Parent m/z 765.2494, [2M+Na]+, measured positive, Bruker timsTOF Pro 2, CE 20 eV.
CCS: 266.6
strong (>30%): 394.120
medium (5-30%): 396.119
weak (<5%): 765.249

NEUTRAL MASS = 371.1304
FORMULA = C19H21N3O3S
